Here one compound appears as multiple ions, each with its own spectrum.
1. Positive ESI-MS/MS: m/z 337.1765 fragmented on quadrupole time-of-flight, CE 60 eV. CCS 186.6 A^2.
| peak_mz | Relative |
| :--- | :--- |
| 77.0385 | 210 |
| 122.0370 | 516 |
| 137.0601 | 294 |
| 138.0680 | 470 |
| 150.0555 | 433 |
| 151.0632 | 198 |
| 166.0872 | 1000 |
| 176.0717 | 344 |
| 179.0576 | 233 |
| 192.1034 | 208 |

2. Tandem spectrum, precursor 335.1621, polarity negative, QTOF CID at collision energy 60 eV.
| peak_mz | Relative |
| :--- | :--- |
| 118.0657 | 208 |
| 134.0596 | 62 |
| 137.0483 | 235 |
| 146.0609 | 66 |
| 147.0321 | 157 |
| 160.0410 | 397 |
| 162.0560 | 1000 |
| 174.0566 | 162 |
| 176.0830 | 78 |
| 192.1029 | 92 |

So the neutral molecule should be 336.1692 from 337.1765 as [M+H]+, 336.1694 from 335.1621 as [M-H]-.
Formula: C17H24N2O5
Fragments: from the [M-H]- precursor, 174.0566 C10H8NO2-; 162.0560 C9H8NO2-; 160.0410 C9H6NO2-; 137.0483 C7H7NO2-; 118.0657 C8H8N-
Name: 2-{[1-(3,5-dimethoxyphenyl)-2-oxopyrrolidin-3-yl](propyl)amino}acetic acid
Smiles: CCCN(CC(=O)O)C1CCN(c2cc(OC)cc(OC)c2)C1=O
